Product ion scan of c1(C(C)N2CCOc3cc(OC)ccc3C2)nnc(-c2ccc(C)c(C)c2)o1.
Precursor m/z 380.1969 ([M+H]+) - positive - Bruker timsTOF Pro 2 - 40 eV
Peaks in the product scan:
{"productMz": [70.0651,105.0702,135.0810,137.0601,137.0970,163.0758,165.0916,206.1183], "i": [150,53,102,91,46,230,243,999]}
CCS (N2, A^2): 195.2
